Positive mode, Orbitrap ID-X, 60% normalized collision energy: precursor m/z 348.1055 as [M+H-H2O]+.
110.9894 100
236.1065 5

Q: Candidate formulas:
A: C21H19NO3S (+0.6 ppm), C18H20FNO4S (-2.5 ppm), C16H14F3N5O2 (-3.2 ppm); 52 CHNOPSFCl formulas within 5 ppm
Q: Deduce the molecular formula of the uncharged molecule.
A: C21H19NO3S
Q: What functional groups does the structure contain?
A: amide; ketone; benzene ring; thiophene
Q: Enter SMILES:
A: c1(C(=O)Nc2cccc(OCC(=O)c3ccc(C)c(C)c3)c2)cccs1
Q: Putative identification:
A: N-[3-[2-(3,4-dimethylphenyl)-2-oxoethoxy]phenyl]thiophene-2-carboxamide
